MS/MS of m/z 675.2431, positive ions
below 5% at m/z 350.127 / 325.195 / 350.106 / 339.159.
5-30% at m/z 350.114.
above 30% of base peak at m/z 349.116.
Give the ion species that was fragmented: [2M+Na]+. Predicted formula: C18H18N2O4. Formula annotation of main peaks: 349.116 C18H18N2NaO4+. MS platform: Bruker timsTOF Pro 2. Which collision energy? 40 eV. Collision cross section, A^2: 261.8.
